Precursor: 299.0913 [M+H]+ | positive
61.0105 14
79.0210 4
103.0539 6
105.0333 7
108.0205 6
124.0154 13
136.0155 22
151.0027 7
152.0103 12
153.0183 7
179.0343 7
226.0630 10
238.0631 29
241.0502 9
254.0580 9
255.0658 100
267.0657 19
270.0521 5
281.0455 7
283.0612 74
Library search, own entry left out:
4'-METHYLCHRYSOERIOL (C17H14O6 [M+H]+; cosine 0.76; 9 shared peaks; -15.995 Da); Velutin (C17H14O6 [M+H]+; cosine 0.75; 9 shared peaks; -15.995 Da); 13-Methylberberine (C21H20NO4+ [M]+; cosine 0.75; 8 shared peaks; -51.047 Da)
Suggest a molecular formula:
C17H14O5
MS2 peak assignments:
283.0612 C16H11O5+; 255.0658 C15H11O4+; 238.0631 C15H10O3+
Which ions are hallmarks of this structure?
153.0183 = flavonoid A-ring RDA ion (1,3A+)
Count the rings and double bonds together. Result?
11
To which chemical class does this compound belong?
O-methylated flavonoids
Biosynthetic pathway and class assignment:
Shikimates and Phenylpropanoids; Flavonoids; Flavones
Chemical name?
Moslosooflavone
Candidate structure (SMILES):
COc1cc(O)c2c(=O)cc(-c3ccccc3)oc2c1OC
What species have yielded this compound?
Andrographis paniculata, Uvaria rufa and 6 more
Instrument:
Orbitrap ID-X
Energy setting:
60% (normalized)
